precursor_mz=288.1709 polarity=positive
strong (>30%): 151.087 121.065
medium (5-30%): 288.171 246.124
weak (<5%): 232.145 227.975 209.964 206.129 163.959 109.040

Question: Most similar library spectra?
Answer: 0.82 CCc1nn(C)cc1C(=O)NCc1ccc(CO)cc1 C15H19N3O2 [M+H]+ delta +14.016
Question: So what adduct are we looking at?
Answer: [M+H]+
Question: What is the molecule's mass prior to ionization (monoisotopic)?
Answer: 287.1634
Question: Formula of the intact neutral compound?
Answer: C16H21N3O2
Question: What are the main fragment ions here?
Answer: 246.124 C13H16N3O2+; 151.087 C8H11N2O+; 121.065 C8H9O+
Question: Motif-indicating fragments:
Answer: 121.065 = methoxybenzyl
Question: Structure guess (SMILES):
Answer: COc1ccc(CNC(=O)c2cnn(C(C)C)c2C)cc1
Question: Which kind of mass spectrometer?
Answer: Orbitrap ID-X
Question: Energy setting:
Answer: NCE 20
